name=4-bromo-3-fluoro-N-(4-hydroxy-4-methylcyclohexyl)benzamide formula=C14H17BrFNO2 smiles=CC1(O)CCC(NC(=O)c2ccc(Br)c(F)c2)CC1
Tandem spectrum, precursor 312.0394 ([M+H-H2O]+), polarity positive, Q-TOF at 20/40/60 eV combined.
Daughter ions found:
Product m/z: 95.086 312.039 67.054 217.962 200.936 172.940 93.070 91.054 77.039
norm. int.: 100 38 18 17 15 8 8 3 2
ion: [C7H11+] [C14H16BrFNO+] [C5H7+] [C7H6BrFNO+] [C7H3BrFO+] [C6H3BrF+] [C7H9+] [C7H7+] -
